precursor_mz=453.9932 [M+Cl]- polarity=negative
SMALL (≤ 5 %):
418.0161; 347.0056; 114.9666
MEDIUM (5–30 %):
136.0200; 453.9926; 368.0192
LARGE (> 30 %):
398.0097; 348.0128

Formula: C17H10F5NO4S
Class: Organooxygen compounds / Ethers
Name: (Rac)-PT2399
Smiles: N#Cc1cc(F)cc(Oc2ccc(S(=O)(=O)C(F)F)c3c2CC(F)(F)C3O)c1
Instrument: Orbitrap ID-X
Collision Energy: 20% (normalized)
